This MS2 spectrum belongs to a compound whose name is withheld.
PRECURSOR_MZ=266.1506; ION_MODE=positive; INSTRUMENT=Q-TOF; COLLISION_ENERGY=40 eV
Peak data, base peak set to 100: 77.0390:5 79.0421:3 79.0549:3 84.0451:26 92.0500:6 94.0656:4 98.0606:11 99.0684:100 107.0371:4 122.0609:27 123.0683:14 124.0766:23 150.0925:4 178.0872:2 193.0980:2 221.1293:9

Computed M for [M+H]+: 266.1506 - 1.0073 = 265.1433
Candidate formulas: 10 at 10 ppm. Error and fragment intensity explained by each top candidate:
C10H20FN3O4 -1.7 ppm, 60%
C13H19N3O3 +2.6 ppm, 100%
C8H20ClN7O +5.8 ppm, 71%
C7H20N7O2P +6.5 ppm, 84%
Of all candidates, C13H19N3O3 explains the product ions best (+2.6 ppm, RDBE 6).
Diagnostic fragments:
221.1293 C12H17N2O2+, loss of formamide (or NH3 + CO) (CH3NO)
124.0766 C7H10NO+, loss of C6H10N2O2
123.0683 C7H9NO+, loss of C6H11N2O2
122.0609 C7H8NO+, loss of C6H12N2O2
99.0684 C5H9NO+, loss of C8H11N2O2
98.0606 C5H8NO+, loss of C8H12N2O2
84.0451 C4H6NO+, loss of C9H14N2O2
Fragment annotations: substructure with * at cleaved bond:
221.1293 *C1C(C)OCCN1Cc1cccc(OC)n1
124.0766 *Cc1cccc(OC)n1
123.0683 *Cc1cccc(OC)n1
122.0609 *Cc1cccc(OC)n1
Solution: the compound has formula C13H19N3O3 and SMILES COc1cccc(CN2CCOC(C)C2C(N)=O)n1.
